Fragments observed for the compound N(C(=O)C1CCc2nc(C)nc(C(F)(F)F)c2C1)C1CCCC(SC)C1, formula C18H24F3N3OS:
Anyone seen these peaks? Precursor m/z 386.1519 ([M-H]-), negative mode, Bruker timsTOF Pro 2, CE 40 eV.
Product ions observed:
Large (30-100%): 195.0747 | Medium (5-30%): 155.0624 175.0677 346.1414 | Small (0-5%): 193.0604
